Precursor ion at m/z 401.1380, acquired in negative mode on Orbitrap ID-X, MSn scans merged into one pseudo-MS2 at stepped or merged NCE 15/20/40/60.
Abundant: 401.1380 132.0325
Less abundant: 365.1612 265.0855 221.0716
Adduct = [M+Cl]-
Formula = C20H22N4O3
Fragments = 365.1612 C20H21N4O3-
Smiles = O=C(NCc1ccccc1)Nc1ccc2onc(CN3CCOCC3)c2c1
